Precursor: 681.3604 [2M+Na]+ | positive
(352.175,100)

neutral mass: 329.1852
formula: C17H23N5O2
fragments: 352.175 C17H23N5NaO2+
smiles: C1C(OC)CC(CN(C)C(=O)c2ncn(-c3ccccc3)n2)N1C
instrument: Bruker timsTOF Pro 2
collision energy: stepped 20/40/60 eV
ccs: 258.1
